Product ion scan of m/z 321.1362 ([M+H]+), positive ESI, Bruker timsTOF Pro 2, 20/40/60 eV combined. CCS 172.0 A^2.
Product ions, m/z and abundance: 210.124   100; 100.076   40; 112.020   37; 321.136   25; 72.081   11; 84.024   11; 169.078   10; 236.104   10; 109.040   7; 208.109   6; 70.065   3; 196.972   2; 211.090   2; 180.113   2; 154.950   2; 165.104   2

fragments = 236.104 C11H14N3O3+; 210.124 C10H16N3O2+; 169.078 C8H10FN2O+; 112.020 C5H3FNO+; 109.040 C5H5N2O+; 100.076 C5H10NO+; 84.024 C4H3FN+; 72.081 C4H10N+
diagnostic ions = 100.076 = methylene-morpholinium
formula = C15H17FN4O3
name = (2R,6R)-2-(3-cyclopropyl-1,2,4-oxadiazol-5-yl)-4-(4-fluoro-1H-pyrrole-2-carbonyl)-6-methylmorpholine
smiles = CC1CN(C(=O)c2cc(F)c[nH]2)CC(c2nc(C3CC3)no2)O1
